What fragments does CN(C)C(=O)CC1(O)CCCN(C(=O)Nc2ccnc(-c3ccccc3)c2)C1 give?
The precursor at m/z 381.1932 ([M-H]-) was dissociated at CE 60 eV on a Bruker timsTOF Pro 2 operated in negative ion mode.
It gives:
abundant (over 30%) | 169.077 [C11H9N2-] 195.055 [C12H7N2O-]
less abundant (5 to 30%) | 96.045 [C5H6NO-] 98.061 [C5H8NO-] 168.082 195.092
low abundance (up to 5%) | 86.061 [C4H8NO-] 154.068 [C11H8N-] 168.077 [C7H10N3O2-]
Collision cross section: 194.7
